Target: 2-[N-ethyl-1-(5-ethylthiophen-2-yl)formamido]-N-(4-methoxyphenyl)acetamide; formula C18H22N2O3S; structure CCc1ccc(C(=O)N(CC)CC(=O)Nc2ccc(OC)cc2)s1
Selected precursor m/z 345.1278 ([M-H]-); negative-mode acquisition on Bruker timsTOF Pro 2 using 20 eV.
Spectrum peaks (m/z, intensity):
<masses>345.1282 330.1047 233.0931 204.0538 196.0797 167.0395 134.0252 111.0278</masses>
<heights>40 18 100 52 24 4 12 26</heights>
<assignment>"C18H21N2O3S-" "C17H18N2O3S-" "C12H13N2O3-" "C10H8N2O3-" "C10H14NOS-" "C8H9NOS-" "C7H4NO2-" "C6H7S-"</assignment>
CCS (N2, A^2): 192.4
